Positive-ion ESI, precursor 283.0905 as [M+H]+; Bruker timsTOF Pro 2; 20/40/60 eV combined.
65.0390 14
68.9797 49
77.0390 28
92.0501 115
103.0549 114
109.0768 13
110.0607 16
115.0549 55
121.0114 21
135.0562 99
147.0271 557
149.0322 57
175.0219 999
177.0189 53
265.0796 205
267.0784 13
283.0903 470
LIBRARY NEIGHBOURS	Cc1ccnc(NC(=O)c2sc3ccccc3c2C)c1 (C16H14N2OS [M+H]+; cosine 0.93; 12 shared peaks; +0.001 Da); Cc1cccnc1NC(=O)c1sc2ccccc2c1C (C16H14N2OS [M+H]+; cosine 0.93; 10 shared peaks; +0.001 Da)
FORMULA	C16H14N2OS
FRAGMENTS	265.0796 C16H13N2S+, 175.0219 C10H7OS+, 147.0271 C9H7S+, 135.0562 C7H7N2O+, 92.0501 C6H6N+
NEUTRAL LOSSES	H2O (water) to 265.0796
DIAGNOSTIC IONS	77.0390 = phenyl
SMILES	Cc1cccc(NC(=O)c2sc3ccccc3c2C)n1
